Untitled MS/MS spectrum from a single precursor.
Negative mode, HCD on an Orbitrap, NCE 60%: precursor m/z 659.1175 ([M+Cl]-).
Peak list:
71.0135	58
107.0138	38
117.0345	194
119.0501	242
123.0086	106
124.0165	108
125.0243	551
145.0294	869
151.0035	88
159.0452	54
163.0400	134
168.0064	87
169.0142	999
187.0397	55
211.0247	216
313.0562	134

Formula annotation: C31H28O14. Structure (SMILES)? O=C(C=Cc1ccc(O)cc1)OCC1OC(OC(=O)c2cc(O)c(O)c(O)c2)C(OC(=O)C=Cc2ccc(O)cc2)C(O)C1O.
